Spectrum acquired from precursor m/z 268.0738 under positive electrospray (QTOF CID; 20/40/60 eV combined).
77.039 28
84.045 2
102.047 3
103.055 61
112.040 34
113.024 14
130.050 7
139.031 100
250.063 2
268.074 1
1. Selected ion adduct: [M+H]+
2. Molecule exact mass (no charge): 267.0662
3. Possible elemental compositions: C13H14ClNO3 (+1.1 ppm), C9H7F2N7O (-5.6 ppm), C14H9N3O3 (+8.0 ppm), C11H11ClFN5 (-8.2 ppm); 27 CHNOPSFCl formulas within 10 ppm
4. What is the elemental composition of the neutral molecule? C13H14ClNO3
5. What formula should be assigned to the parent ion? C13H15ClNO3+
6. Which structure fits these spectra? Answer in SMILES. CC(NC(=O)C1CC1C(=O)O)c1ccccc1Cl
